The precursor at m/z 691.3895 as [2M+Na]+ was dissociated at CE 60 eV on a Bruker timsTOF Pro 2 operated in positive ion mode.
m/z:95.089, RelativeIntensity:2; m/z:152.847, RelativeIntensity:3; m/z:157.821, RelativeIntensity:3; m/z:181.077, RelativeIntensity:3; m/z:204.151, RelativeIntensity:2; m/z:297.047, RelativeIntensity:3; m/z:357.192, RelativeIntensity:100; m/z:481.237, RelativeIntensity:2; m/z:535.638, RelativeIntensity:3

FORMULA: C17H26N4O3
RDBE: 7
GROUPS: amide, tertiary amine, pyrrolidine
NAME: 5-({[1-(1-cyclopentylpyrrolidine-2-carbonyl)azetidin-3-yl]oxy}methyl)-3-methyl-1,2,4-oxadiazole
SMILES: Cc1noc(COC2CN(C(=O)C3CCCN3C3CCCC3)C2)n1
